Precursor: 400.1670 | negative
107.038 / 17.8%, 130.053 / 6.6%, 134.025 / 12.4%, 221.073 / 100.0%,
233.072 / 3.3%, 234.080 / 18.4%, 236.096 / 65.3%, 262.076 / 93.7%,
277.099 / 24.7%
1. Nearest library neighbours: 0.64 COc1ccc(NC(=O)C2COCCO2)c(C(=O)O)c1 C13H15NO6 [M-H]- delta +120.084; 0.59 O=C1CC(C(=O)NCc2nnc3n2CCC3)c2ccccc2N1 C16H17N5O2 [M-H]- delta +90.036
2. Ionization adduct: [M-H]-
3. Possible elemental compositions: C24H23N3O3 (+0.8 ppm), C19H29FNO5P (-6.1 ppm), C16H32FNO5S2 (+9.2 ppm), C21H25ClFN5 (-9.9 ppm); 103 CHNOPSFCl formulas within 10 ppm
4. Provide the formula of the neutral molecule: C24H23N3O3
5. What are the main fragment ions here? 262.076 C16H10N2O2-; 236.096 C15H12N2O-; 221.073 C14H9N2O-
6. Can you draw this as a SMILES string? COc1ccc(Cc2nc3ccccc3n2CC(=O)Nc2ccccc2OC)cc1
7. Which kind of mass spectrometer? Bruker timsTOF Pro 2
8. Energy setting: 40 eV
9. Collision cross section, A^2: 197.8
